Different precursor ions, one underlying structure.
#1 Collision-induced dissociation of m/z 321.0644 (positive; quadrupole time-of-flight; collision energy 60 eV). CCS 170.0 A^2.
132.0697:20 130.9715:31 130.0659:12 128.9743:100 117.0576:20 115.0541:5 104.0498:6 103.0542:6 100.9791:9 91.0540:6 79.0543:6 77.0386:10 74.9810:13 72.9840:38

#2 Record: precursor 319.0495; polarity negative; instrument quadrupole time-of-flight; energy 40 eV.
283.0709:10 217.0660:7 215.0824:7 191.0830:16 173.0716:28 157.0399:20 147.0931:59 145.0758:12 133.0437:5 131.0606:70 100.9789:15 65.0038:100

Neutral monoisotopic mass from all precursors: 320.0571 from 321.0644 as [M+H]+; 320.0568 from 319.0495 as [M-H]-.
FORMULA: C15H13ClN2O4
FRAGMENTS: from the [M+H]+ precursor, 130.0659 C9H8N+, 128.9743 C5H2ClO2+, 117.0576 C8H7N+, 77.0386 C6H5+, 72.9840 C3H2Cl+
SMILES: Cc1c(NC(=O)c2ccc(Cl)o2)cccc1N1CCOC1=O
